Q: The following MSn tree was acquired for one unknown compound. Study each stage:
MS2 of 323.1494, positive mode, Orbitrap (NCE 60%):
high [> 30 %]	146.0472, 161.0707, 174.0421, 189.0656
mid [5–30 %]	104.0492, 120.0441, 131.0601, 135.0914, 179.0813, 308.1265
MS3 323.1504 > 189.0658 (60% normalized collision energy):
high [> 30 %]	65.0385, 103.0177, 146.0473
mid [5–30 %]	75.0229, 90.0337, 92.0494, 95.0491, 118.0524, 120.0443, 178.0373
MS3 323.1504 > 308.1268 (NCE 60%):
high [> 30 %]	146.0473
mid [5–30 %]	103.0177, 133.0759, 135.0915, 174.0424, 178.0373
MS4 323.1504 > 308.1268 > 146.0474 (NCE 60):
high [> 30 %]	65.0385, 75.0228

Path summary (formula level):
C18H19N4O2+ -(C8H10N2)-> C10H9N2O2+
C18H19N4O2+ -(CH3)-> C17H16N4O2+ -(C9H10N2O)-> C8H6N2O+
Q: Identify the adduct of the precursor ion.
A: [M+H]+
Q: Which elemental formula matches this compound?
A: C18H18N4O2
Q: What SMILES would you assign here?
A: COc1c2ccc(C(=O)N3CCCc4cnccc43)cc2nn1C
